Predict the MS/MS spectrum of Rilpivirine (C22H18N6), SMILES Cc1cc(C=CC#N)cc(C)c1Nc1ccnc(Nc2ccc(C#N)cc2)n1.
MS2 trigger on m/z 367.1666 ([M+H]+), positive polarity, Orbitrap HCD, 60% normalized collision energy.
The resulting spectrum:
mz=195.092 int=100
mz=207.092 int=75
mz=182.084 int=70
mz=192.068 int=68
mz=224.119 int=53
mz=197.108 int=51
mz=156.081 int=44
mz=180.081 int=41
mz=129.070 int=34
mz=206.084 int=21
mz=144.056 int=21
mz=168.081 int=18
mz=196.100 int=17
mz=128.062 int=16
mz=154.065 int=15
mz=181.076 int=14
